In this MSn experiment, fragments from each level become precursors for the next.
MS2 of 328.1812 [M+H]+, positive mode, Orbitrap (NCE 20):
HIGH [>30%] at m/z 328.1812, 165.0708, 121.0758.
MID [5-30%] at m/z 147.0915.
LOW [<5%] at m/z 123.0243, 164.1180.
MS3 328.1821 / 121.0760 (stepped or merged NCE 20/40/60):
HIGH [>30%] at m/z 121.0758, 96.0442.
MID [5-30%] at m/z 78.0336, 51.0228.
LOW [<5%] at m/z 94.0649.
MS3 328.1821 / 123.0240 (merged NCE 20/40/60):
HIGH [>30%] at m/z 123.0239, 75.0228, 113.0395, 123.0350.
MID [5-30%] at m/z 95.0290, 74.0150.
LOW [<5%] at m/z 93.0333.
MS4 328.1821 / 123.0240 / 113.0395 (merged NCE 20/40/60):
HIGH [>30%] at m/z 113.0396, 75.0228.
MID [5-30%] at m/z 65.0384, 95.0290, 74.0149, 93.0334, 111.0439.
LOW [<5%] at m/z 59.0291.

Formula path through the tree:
C19H23FN3O+, minus C12H14FNO gives C7H9N2+
C19H23FN3O+, minus C12H19N3 gives C7H4FO+
FORMULA	C19H22FN3O
SMILES	O=C(CCCN1CCN(c2ccccn2)CC1)c1ccc(F)cc1
NAME	Azaperone
